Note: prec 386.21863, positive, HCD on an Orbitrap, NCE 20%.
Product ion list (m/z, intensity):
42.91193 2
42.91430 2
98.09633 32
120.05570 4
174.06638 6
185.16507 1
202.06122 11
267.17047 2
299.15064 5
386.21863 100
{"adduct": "[M+H]+", "formula": "C20H27N5O3", "smiles": "O=C(CCc1nc(-c2ccccn2)no1)N1CCC(CN2CCOCC2)CC1"}
